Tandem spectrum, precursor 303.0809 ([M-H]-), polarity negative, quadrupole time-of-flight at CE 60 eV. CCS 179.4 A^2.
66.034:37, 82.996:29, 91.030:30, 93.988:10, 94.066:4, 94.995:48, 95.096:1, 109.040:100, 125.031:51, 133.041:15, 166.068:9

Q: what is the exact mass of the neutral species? 304.0882. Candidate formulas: C15H16N2O3S (0.0 ppm), C15H13F5O (-1.6 ppm), C20H13FO2 (-5.9 ppm), C14H21ClO3S (-6.0 ppm), C11H17F4O3P (+10.0 ppm); 61 CHNOPSFCl formulas within 10 ppm. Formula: C15H16N2O3S. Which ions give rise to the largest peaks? 109.040 C5H5N2O-; 94.995 C5H3S-; 91.030 C5H3N2-; 82.996 C4H3S-; 66.034 C4H4N-. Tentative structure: O=C(O)C1CCN(C(=O)c2cccn2Cc2cccs2)C1. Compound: 1-{1-[(thiophen-2-yl)methyl]-1H-pyrrole-2-carbonyl}pyrrolidine-3-carboxylic acid.
